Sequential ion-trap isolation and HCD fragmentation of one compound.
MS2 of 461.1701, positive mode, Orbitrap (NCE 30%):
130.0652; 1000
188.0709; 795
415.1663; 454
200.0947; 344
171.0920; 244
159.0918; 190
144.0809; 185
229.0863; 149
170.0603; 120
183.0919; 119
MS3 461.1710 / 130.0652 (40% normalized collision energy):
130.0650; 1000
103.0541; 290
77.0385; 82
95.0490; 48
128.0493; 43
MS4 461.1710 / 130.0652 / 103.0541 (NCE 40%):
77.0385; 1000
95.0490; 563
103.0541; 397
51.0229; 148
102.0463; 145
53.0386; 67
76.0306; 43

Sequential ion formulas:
C26H25N2O6+, minus C17H17NO6 gives C9H8N+, minus CHN gives C8H7+
1. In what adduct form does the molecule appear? [M+H]+
2. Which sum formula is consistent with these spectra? C26H24N2O6
3. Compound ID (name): EiM07-17170
4. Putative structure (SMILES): Cc1c(OCC(=O)NC(Cc2c[nH]c3ccccc23)C(=O)O)ccc2c3c(c(=O)oc12)CCC3
